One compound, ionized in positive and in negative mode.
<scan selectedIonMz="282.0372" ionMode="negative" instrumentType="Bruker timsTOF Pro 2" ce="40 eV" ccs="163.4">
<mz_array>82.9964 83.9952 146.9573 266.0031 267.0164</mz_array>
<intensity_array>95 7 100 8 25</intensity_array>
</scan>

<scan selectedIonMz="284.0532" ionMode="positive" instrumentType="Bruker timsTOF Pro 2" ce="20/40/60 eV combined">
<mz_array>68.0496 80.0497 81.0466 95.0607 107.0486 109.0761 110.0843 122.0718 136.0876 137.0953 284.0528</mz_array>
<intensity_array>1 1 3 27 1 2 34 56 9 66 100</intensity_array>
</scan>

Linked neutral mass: 283.0445 from 282.0372 as [M-H]-, 283.0459 from 284.0532 as [M+H]+
{"formula": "C11H13N3O2S2", "fragments": "from the [M-H]- precursor, 267.0164 C10H9N3O2S2-, 146.9573 C4H3O2S2-, 82.9964 C4H3S-", "smiles": "CN(C)c1ccc(NS(=O)(=O)c2cccs2)cn1", "name": "N-[6-(dimethylamino)pyridin-3-yl]thiophene-2-sulfonamide"}
